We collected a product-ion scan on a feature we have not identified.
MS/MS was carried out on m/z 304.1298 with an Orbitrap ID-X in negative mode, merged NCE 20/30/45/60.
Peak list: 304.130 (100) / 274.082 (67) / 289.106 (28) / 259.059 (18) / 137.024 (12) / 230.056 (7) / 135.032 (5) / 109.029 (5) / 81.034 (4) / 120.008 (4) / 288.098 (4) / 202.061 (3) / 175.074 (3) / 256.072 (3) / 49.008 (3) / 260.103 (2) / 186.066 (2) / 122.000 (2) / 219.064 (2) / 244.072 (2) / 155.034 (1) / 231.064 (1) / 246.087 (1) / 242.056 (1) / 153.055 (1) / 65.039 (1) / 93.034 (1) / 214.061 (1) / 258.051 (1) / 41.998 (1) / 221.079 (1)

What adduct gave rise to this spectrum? [M-H]-
Give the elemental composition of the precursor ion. C15H18N3O4-
What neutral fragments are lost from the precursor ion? CH3 (a methyl radical) to 289.106
Which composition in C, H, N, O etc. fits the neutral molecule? C15H19N3O4
Inferred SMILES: COc1cc(C(=O)Nc2cc(C)nn2C)cc(OC)c1OC
